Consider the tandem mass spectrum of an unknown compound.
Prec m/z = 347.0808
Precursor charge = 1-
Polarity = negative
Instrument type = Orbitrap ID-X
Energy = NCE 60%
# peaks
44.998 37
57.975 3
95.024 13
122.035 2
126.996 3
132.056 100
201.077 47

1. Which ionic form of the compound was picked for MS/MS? [M+HCOO]-
2. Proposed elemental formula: C14H14N4O2S
3. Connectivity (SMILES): O=C(CC1CSc2nccc(=O)n21)NCc1cccnc1
